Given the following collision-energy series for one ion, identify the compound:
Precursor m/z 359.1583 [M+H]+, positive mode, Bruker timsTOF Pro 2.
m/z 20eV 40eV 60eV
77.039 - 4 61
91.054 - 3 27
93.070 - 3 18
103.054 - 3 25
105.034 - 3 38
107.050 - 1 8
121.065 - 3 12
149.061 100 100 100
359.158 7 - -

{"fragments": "121.065 C8H9O+, 105.034 C7H5O+, 103.054 C8H7+, 93.070 C7H9+, 91.054 C7H7+, 77.039 C6H5+", "formula": "C17H21F3N2O3", "smiles": "CC(=O)N1CC(NCc2cccc3c2OCCO3)CCC1C(F)(F)F"}
